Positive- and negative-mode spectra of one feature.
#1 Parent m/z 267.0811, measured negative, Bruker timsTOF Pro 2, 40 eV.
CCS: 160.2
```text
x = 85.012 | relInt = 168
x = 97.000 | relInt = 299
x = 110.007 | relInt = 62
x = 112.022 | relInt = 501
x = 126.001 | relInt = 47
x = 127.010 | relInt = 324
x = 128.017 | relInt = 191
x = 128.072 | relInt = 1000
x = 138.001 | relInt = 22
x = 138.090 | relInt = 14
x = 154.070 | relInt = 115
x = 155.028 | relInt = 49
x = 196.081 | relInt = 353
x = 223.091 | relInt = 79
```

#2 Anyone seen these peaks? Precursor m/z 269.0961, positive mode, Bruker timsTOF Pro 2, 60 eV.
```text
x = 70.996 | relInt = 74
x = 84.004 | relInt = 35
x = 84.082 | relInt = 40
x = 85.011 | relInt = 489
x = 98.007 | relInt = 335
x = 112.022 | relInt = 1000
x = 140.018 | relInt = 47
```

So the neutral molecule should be 268.0884 from 267.0811 as [M-H]-; 268.0888 from 269.0961 as [M+H]+.
1. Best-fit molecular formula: C12H16N2O3S
2. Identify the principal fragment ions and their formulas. from the [M-H]- precursor, 223.091 C11H15N2OS-, 196.081 C10H14NOS-, 128.072 C6H10NO2-, 112.022 C5H6NS-, 97.000 C4H3NS-
3. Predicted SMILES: O=C(O)C1CCCN(C(=O)CCc2cscn2)C1
